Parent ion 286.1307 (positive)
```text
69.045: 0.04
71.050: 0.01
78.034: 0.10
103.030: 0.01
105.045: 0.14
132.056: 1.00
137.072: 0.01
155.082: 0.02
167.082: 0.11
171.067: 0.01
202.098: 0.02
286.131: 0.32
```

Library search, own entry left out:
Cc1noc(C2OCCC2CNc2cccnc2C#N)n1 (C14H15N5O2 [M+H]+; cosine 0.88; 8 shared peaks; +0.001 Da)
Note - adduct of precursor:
[M+H]+
Formula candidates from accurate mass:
C11H16FN5O3 (-1.0 ppm), C14H15N5O2 (+3.0 ppm), C13H20ClN3O2 (-3.4 ppm), C11H19N5O2S (-8.8 ppm), C11H25ClNO3P (-9.2 ppm); 22 CHNOPSFCl formulas within 10 ppm
Identify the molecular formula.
C14H15N5O2
Which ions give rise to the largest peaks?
167.082 C8H11N2O2+, 132.056 C7H6N3+, 105.045 C6H5N2+, 78.034 C5H4N+, 69.045 C3H5N2+
Identify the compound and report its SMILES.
Cc1noc(C2OCCC2CNc2cnccc2C#N)n1
Instrument:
Bruker timsTOF Pro 2
Collision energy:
20/40/60 eV combined
Collision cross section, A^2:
165.2
